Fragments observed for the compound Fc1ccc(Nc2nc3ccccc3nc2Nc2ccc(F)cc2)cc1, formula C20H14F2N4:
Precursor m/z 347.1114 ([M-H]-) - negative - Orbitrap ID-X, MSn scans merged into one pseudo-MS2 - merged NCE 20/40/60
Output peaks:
strong (>30%): 226.0779 347.1096 [C20H13F2N4-]
medium (5-30%): 110.0410 [C6H5FN-] 131.0487 132.0565 224.0623 236.0622 [C14H7FN3-]
weak (<5%): 204.0623
